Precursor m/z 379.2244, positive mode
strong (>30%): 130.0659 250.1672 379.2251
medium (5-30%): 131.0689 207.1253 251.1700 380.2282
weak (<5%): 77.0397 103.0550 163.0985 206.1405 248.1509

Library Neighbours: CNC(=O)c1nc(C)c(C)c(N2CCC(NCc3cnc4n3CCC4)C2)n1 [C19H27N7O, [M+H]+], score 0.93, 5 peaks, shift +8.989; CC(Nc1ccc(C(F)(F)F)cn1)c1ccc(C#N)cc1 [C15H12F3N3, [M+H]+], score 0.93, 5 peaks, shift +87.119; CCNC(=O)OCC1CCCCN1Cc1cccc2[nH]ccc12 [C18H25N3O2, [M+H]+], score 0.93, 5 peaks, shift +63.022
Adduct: [M+H]+
Candidate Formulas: C19H35ClO5 (-0.5 ppm), C21H26N6O (+0.8 ppm), C13H27F5N6O (+1.3 ppm), C18H36ClN2O2P (-8.4 ppm), C19H33F2O3P (+9.5 ppm); 47 CHNOPSFCl formulas within 10 ppm
Formula: C21H26N6O
Smiles: c1cc(CN2CCN(c3cc(N4CCOCC4)ncn3)CC2)c2cc[nH]c2c1
Instrument: Bruker timsTOF Pro 2
Collision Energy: 20/40/60 eV combined
Ccs: 200.4
